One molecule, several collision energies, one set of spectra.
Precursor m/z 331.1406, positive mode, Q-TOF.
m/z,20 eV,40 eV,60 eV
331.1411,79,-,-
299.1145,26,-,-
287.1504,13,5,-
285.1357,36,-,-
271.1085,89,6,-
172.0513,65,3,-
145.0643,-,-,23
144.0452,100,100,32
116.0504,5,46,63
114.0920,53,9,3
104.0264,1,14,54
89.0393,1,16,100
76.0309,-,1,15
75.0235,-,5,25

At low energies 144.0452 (C9H6NO+) dominates the spectrum; 89.0393 (C7H5+) does so at high energies.
1. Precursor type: [M+H]+
2. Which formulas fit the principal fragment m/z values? 299.1145 C15H15N4O3+; 287.1504 C15H19N4O2+; 285.1357 C15H17N4O2+; 172.0513 C9H6N3O+; 145.0643 C10H9O+; 144.0452 C9H6NO+; 116.0504 C8H6N+; 114.0920 C6H12NO+
3. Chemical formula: C16H18N4O4
4. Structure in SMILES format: COCC1(C(=O)O)CCCN1C(=O)c1ccc(-n2ccnn2)cc1
